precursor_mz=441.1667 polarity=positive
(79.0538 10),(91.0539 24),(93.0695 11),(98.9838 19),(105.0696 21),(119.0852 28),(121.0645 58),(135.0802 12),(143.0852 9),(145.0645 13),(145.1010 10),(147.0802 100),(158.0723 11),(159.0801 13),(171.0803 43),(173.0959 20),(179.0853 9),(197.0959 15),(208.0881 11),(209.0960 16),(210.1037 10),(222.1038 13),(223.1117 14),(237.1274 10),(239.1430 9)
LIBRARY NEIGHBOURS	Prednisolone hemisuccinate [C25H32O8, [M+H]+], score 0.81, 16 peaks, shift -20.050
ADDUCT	[M+H]+
NEUTRAL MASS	440.1600
FORMULA	C21H29O8P
FRAGMENTS	173.0959 C12H13O+; 171.0803 C12H11O+; 147.0802 C10H11O+; 121.0645 C8H9O+; 119.0852 C9H11+; 105.0696 C8H9+; 98.9838 H4O4P+; 91.0539 C7H7+
CLASS	Pregnane steroids
SMILES	CC12C=CC(=O)C=C1CCC1C2C(O)CC2(C)C1CCC2(O)C(=O)COP(=O)(O)O
NAME	Prednisolone phosphate
INSTRUMENT	Orbitrap ID-X
COLLISION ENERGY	60% (normalized)
